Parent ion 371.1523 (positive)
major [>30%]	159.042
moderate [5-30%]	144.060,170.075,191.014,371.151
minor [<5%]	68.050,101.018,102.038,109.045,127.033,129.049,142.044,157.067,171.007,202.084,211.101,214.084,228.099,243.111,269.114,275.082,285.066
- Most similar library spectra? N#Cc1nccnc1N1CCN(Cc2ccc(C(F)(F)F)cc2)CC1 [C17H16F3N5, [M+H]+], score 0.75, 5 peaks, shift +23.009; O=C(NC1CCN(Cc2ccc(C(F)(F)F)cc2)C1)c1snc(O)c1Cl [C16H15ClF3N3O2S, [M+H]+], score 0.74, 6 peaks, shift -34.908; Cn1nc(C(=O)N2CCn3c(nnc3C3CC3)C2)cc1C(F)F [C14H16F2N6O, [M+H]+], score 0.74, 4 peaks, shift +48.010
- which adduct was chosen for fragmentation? [M+H]+
- Theoretical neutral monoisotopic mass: 370.1439
- So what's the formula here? C17H21F3N4S
- Main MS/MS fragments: 170.075 C7H12N3S+; 159.042 C8H6F3+; 144.060 C5H10N3S+
- Identify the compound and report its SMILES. CC(C)c1nsc(N2CCN(Cc3ccc(C(F)(F)F)cc3)CC2)n1
- Which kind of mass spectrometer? Bruker timsTOF Pro 2
- Energy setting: 40 eV
- CCS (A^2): 193.4
